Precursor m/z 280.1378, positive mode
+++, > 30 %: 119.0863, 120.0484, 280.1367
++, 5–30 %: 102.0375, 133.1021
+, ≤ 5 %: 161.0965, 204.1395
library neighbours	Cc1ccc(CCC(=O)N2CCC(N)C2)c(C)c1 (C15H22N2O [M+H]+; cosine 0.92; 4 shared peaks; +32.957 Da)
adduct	[M+H]+
formula	C15H21NO2S
fragments	133.1021 C10H13+, 120.0484 C4H10NOS+, 119.0863 C9H11+
smiles	Cc1ccc(CCC(=O)N2CCS(=O)CC2)c(C)c1
instrument	Bruker timsTOF Pro 2
collision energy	20 eV
